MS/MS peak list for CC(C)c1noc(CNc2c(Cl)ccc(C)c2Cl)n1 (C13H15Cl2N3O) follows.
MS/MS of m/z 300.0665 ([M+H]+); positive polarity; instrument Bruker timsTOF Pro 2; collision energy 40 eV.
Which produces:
strong (>30%): 188.0037 [C8H8Cl2N+]
medium (5-30%): 117.0578 [C8H7N+] 125.0158 [C7H6Cl+] 152.0270 [C8H7ClN+]
weak (<5%): 89.0393 [C7H5+] 116.0501 [C8H6N+] 153.0331
CCS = 165.3
